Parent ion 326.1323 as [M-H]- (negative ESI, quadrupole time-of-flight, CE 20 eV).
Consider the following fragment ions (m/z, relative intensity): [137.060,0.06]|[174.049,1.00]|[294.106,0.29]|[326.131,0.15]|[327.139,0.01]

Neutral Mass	327.1394
Precursor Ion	C15H18F2N3O3-
Fragments	294.106 C14H14F2N3O2-; 174.049 C6H6F2N3O-; 137.060 C8H9O2-
Neutral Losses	CH4O (methanol) to 294.106
Formula	C15H19F2N3O3
Rdbe	7
Groups	ester, amide, methoxy, pyrazole
Smiles	C1CC2CC1C(NC(=O)c1cnn(C)c1C(F)F)C2C(=O)OC
